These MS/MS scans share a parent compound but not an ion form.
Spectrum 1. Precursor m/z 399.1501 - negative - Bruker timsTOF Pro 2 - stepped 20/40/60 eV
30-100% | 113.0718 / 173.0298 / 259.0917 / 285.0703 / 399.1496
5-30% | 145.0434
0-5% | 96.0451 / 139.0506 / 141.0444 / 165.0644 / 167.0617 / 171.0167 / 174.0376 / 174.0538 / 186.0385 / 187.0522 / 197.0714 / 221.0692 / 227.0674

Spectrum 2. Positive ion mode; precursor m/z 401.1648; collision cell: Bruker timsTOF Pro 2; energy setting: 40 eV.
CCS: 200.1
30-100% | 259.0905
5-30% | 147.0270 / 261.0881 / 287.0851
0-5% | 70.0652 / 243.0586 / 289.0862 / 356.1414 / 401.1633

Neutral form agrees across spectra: 400.1574 from 399.1501 as [M-H]-, 400.1575 from 401.1648 as [M+H]+.
What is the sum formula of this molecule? C20H24N4O3S. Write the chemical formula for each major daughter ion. from the [M+H]+ precursor, 287.0851 C15H15N2O2S+; 259.0905 C14H15N2OS+. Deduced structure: NC(=O)C1CCCN1C(=O)Cc1sc(N2CCOCC2)nc1-c1ccccc1. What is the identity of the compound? (2S)-1-{2-[2-(morpholin-4-yl)-4-phenyl-1,3-thiazol-5-yl]acetyl}pyrrolidine-2-carboxamide.
